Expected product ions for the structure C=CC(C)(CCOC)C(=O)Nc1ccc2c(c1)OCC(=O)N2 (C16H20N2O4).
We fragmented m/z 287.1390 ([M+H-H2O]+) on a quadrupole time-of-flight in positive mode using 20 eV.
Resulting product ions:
mz,intensity
108.045,3
136.040,61
216.090,5
227.082,2
244.085,4
245.093,100
287.140,85
CCS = 171.9
